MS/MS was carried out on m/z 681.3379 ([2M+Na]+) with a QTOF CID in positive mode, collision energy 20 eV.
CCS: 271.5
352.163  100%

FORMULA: C18H23N3O3
PRECURSOR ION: C36H46N6NaO6+
FRAGMENTS: 352.163 C18H23N3NaO3+
RDBE: 9
